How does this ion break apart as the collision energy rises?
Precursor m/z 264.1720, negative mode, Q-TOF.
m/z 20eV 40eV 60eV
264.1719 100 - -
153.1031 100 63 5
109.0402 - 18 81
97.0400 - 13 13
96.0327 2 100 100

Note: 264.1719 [C14H22N3O2-] is the top peak at low CE, replaced by 96.0327 [C4H4N2O-] once the energy is high.
1. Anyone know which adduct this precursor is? [M-H]-
2. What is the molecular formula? C14H23N3O2
3. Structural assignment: C1CCC(NC(=O)Cc2cc(=O)n(CC(C)C)[nH]2)C1
